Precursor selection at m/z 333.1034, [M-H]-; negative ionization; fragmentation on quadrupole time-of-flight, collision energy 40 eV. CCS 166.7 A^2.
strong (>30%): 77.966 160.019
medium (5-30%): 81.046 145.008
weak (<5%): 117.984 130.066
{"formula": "C15H18N4O3S", "smiles": "Cn1cc(S(=O)(=O)NC(CO)Cc2c[nH]c3ccccc23)cn1"}
